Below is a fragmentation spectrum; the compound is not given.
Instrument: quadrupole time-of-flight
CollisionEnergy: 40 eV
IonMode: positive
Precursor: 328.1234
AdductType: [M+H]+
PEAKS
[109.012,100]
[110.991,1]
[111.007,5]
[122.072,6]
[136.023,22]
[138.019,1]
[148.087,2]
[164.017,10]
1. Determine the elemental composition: C16H17N5OS
2. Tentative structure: c1csc(-c2nc(CN3CCN(c4cnccn4)CC3)co2)c1
